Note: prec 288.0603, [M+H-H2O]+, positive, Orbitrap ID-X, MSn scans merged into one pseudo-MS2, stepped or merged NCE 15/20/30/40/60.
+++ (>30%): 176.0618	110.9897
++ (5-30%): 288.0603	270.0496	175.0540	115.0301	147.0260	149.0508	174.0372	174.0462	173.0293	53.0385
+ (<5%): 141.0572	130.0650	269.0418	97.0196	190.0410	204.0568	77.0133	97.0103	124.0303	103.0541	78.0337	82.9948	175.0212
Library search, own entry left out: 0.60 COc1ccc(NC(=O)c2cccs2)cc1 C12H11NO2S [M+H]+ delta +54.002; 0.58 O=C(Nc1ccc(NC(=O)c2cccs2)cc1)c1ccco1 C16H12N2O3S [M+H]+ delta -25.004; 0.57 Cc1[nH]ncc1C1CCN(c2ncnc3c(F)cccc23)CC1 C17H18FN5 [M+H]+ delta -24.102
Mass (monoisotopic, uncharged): 305.0634
MolecularFormula: C14H12FN3O2S
Can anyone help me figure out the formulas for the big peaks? 270.0496 C14H9FN3S+, 176.0618 C9H7FN3+, 147.0260 C9H7S+
Structural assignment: OC(CNc1ncc(F)cn1)c1ccc(-c2cccs2)o1
